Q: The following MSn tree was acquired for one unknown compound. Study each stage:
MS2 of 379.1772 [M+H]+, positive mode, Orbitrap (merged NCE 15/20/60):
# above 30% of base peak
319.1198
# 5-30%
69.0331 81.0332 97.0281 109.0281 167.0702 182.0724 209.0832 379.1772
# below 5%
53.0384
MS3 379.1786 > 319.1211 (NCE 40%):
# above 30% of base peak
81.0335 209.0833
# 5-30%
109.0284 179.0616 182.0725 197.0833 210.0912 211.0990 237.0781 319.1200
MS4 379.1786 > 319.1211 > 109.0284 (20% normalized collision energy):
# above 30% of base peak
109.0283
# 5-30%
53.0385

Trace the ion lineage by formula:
C18H24FN4O4+ -(C3H8O)-> C15H16FN4O3+ -(C9H11FN4O)-> C6H5O2+
{"formula": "C18H23FN4O4", "smiles": "Cc1nc(N2CCN(C(=O)c3ccc(COC(C)C)o3)CC2)[nH]c(=O)c1F"}
